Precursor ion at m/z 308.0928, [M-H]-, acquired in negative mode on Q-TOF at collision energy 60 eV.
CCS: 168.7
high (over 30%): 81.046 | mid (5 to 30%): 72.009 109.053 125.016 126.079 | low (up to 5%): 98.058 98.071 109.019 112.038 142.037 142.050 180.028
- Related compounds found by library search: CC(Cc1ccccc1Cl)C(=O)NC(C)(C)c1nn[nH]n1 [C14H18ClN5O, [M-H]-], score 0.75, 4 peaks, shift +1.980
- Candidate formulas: C16H17F2NOS (+0.6 ppm), C13H16ClN5O2 (+2.7 ppm), C12H21Cl2N3O2 (-3.3 ppm), C15H16FNO5 (-3.8 ppm), C9H14F3N7S (+5.6 ppm); 47 CHNOPSFCl formulas within 10 ppm
- Formula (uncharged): C13H16ClN5O2
- Give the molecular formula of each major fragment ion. 125.016 C7H6Cl-; 109.053 C4H5N4-; 72.009 C2H2NO2-
- Calculate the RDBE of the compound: 8
- SMILES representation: CC(C)(NC(=O)C(O)Cc1ccccc1Cl)c1nnn[nH]1
